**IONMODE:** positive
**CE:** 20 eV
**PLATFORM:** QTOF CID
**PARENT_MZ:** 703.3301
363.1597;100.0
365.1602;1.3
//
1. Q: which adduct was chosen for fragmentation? [2M+Na]+
2. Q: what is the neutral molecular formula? C19H21FN4O
3. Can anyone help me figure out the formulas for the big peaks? 363.1597 C19H21FN4NaO+
